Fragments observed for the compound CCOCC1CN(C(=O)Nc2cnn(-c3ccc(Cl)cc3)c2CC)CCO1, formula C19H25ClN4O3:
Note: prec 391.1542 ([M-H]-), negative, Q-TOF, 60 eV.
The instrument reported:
M/Z,Abundance [%],assignment
135.9958,94,
151.0047,36,
164.0144,74,
176.0261,56,
188.0129,13,
191.0017,100,
191.0369,63,
219.0315,56,
219.0396,18,
230.0111,21,C11H5ClN3O-
231.0206,24,
